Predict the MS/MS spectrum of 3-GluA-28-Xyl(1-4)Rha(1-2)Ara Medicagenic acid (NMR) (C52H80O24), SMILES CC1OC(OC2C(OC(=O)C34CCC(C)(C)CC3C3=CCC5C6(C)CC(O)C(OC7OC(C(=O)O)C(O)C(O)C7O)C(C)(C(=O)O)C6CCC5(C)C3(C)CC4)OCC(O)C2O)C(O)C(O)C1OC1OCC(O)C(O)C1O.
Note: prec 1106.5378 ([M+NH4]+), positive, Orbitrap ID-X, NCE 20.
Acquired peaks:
457.332 999
279.108 593 C11H19O8+
225.076 548
111.044 524
243.087 436 C11H15O6+
97.028 406 C5H5O2+
115.039 295 C5H7O3+
129.055 196 C6H9O3+
